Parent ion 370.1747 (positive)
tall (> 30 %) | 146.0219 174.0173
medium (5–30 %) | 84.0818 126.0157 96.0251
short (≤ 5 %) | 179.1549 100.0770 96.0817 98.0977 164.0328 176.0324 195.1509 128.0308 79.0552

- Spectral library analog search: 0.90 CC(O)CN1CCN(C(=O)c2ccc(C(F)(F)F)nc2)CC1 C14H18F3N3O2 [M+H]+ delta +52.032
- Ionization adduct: [M+H]+
- Possible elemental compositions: C13H28FN5O2S2 (+1.6 ppm), C18H22F3N3O2 (+2.7 ppm), C15H31NO5S2 (+8.3 ppm); 64 CHNOPSFCl formulas within 10 ppm
- Write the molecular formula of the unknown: C18H22F3N3O2
- Give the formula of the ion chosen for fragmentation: C18H23F3N3O2+
- Telltale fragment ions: 84.0818 = tetrahydropyridinium (piperidine type)
- Any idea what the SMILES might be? O=C1CCCCN1CC1CCN(C(=O)c2ccc(C(F)(F)F)nc2)CC1
- Which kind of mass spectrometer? Bruker timsTOF Pro 2
- CE: 60 eV
- CCS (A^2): 184.9
